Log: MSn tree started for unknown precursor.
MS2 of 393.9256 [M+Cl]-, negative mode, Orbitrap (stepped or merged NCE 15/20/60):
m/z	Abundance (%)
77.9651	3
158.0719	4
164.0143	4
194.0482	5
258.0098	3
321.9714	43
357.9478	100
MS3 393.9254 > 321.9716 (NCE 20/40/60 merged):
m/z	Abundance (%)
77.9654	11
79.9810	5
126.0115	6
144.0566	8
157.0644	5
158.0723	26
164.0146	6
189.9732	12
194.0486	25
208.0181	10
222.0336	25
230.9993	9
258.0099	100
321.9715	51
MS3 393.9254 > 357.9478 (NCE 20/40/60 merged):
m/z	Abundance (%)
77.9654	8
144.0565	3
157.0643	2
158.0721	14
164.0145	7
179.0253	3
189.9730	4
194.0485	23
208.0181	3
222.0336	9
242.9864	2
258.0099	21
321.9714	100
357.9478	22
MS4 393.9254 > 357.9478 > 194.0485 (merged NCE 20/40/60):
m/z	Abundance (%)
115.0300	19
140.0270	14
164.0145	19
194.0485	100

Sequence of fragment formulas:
C9H11Cl3N3O4S2- -(Cl2H2)-> C9H9ClN3O4S2-
C9H11Cl3N3O4S2- -(ClH)-> C9H10Cl2N3O4S2-
{"formula": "C9H11Cl2N3O4S2", "class": "Benzothiadiazines", "smiles": "CN1C(CCl)Nc2cc(Cl)c(S(N)(=O)=O)cc2S1(=O)=O", "name": "methyclothiazide"}
